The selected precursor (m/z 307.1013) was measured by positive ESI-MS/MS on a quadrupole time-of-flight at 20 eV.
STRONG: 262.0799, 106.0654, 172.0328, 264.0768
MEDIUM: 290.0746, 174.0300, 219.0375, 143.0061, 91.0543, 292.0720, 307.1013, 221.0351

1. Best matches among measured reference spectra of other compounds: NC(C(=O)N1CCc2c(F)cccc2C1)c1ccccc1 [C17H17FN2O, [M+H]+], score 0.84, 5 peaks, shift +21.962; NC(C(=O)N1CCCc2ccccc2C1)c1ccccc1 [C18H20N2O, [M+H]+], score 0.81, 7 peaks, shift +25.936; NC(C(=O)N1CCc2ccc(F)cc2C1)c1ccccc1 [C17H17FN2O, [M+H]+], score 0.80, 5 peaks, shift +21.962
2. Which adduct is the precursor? [M+H]+
3. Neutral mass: 306.0935
4. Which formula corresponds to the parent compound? C16H16ClFN2O
5. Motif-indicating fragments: 91.0543 = benzyl/tropylium
6. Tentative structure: CN(Cc1ccc(Cl)c(F)c1)C(=O)C(N)c1ccccc1
7. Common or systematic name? 2-amino-N-[(4-chloro-3-fluorophenyl)methyl]-N-methyl-2-phenylacetamide
